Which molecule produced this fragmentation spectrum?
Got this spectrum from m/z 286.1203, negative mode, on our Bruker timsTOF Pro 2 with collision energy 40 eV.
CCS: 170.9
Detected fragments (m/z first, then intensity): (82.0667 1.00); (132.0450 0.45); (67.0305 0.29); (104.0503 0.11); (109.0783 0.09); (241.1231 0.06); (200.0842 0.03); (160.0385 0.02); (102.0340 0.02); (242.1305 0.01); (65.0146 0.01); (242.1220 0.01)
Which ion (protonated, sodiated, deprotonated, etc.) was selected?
[M-H]-
Neutral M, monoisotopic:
287.1270
Precursor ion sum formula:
C15H16N3O3-
Which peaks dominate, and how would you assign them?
132.0450 C8H6NO-, 104.0503 C7H6N-, 67.0305 C3H3N2-
Looking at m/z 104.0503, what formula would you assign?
C7H6N-
For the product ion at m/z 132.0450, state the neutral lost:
C7H10N2O2
Deduce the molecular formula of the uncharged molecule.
C15H17N3O3
Hydrogen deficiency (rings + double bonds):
9
Groups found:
carboxylic acid; amide; benzene ring; pyrazole
What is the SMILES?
CCCn1nccc1C(=O)Nc1ccc(CC(=O)O)cc1
